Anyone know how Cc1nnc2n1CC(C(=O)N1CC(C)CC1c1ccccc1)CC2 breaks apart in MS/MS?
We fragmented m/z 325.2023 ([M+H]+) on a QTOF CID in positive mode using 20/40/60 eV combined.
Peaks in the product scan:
- big peaks [> 30 %]: 325.2027 [C19H25N4O+]
- mid-size peaks [5–30 %]: 145.1019 [C11H13+]	91.0545 [C7H7+]	136.0875 [C7H10N3+]	117.0702 [C9H9+]	174.1283 [C12H16N+]	130.0772 [C10H10+]
- small peaks [≤ 5 %]: 105.0701 [C8H9+]	164.0823 [C8H10N3O+]	115.0547 [C9H7+]	110.0717 [C5H8N3+]	129.0700 [C10H9+]
CCS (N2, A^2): 178.7
